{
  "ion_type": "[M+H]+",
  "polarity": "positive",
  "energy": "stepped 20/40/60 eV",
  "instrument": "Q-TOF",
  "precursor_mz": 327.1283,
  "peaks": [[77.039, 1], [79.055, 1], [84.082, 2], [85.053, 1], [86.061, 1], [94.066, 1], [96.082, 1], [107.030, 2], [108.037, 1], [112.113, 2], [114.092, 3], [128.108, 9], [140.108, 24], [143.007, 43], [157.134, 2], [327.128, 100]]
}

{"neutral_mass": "326.1197", "precursor_ion": "C16H21ClFN2O2+", "fragments": "143.007 C7H5ClF+, 140.108 C8H14NO+, 128.108 C7H14NO+", "formula": "C16H20ClFN2O2", "rdbe": "7", "groups": "amide; tertiary amine; benzene ring; morpholine; aryl fluoride; aryl chloride", "name": "2-(2-chloro-4-fluorophenyl)-N-[(4-cyclopropylmorpholin-2-yl)methyl]acetamide", "smiles": "O=C(Cc1ccc(F)cc1Cl)NCC1CN(C2CC2)CCO1"}
